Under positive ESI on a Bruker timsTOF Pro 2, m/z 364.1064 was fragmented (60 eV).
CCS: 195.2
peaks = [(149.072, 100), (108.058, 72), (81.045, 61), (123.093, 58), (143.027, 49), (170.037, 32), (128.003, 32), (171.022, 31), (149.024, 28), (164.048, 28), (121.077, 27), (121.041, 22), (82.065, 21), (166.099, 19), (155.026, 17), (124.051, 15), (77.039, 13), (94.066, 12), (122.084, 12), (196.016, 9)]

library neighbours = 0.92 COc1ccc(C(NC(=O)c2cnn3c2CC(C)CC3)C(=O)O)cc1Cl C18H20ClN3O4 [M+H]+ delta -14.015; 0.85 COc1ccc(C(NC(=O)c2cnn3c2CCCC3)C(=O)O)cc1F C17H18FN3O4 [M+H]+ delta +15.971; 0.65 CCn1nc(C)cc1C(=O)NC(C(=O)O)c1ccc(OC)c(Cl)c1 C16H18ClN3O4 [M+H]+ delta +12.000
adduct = [M+H]+
candidate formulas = C17H18ClN3O4 (+1.5 ppm), C10H14F5N5O4 (+7.0 ppm), C17H19Cl2N5 (-7.2 ppm), C14H17F3N3O3P (+8.7 ppm), C14H19ClF5NO2 (-9.2 ppm); 108 CHNOPSFCl formulas within 10 ppm
formula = C17H18ClN3O4
precursor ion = C17H19ClN3O4+
fragments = 171.022 C8H8ClO2+; 170.037 C8H9ClNO+; 143.027 C7H8ClO+; 123.093 C7H11N2+; 81.045 C4H5N2+
smiles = COc1ccc(C(NC(=O)c2cnn3c2CCCC3)C(=O)O)cc1Cl
